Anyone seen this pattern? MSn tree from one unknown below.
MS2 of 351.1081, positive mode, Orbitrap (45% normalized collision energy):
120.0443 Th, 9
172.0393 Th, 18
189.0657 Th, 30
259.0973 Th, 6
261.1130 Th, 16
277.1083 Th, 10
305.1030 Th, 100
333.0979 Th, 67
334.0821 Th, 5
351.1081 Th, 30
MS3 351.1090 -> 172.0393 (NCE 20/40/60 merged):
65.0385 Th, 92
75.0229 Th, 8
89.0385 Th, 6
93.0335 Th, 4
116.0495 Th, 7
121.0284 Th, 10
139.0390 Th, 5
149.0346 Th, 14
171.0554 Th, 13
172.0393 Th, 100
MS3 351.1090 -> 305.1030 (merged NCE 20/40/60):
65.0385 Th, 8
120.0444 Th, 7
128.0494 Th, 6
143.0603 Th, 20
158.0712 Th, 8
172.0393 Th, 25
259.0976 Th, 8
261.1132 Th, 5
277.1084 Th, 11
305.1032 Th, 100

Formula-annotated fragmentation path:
C18H15N4O4+ -(CH2O2)-> C17H13N4O2+
Question: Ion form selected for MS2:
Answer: [M+H]+
Question: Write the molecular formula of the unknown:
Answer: C18H14N4O4
Question: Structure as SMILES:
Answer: O=C(O)c1ccc(Nc2ccnc(Nc3cccc(C(=O)O)c3)n2)cc1
